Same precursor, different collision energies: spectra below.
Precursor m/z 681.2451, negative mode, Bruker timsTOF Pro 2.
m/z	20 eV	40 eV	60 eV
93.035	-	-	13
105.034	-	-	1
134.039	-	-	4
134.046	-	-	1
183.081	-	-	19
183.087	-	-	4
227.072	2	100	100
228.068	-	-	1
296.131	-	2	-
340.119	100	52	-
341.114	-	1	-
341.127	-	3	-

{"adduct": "[2M-H]-", "fragments": "340.119 C19H18NO5-, 183.081 C13H11O-, 93.035 C6H5O-", "formula": "C19H19NO5", "smiles": "O=C(O)C1COCCN1C(=O)c1ccc(COc2ccccc2)cc1"}
